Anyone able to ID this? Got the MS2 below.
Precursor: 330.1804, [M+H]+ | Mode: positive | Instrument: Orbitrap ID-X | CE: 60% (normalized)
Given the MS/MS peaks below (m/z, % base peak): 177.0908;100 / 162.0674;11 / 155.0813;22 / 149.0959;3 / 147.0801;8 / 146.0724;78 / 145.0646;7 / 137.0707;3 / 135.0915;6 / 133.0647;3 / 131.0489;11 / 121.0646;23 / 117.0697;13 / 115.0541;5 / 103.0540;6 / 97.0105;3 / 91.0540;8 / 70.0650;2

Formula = C18H23N3O3
Smiles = COc1cc2c(cc1OC)C(NC(=O)c1cc(C(C)C)[nH]n1)CC2
